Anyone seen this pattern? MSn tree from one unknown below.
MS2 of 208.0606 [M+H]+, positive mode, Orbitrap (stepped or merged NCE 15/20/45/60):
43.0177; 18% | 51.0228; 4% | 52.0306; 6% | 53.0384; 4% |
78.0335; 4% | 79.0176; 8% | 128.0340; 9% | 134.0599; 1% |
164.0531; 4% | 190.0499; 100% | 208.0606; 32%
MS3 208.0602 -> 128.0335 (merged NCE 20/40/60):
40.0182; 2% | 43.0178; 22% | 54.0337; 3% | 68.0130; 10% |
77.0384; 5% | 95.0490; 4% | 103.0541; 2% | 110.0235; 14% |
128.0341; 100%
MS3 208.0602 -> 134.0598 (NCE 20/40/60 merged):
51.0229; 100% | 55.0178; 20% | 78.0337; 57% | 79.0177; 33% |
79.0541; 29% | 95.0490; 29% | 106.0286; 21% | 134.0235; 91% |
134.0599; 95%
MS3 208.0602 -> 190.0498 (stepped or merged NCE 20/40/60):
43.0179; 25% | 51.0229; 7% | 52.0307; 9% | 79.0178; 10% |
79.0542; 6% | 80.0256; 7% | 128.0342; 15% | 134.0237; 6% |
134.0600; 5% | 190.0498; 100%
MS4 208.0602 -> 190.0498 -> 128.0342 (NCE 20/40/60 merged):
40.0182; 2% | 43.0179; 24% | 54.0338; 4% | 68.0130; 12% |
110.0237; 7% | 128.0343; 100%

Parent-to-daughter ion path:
C10H10NO4+ -(C2H2O3)-> C8H8NO+
C10H10NO4+ -(H2O)-> C10H8NO3+
Candidate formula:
C10H9NO4
Which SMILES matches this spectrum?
Cc1cc(-c2oc(C)cc2C(=O)O)no1
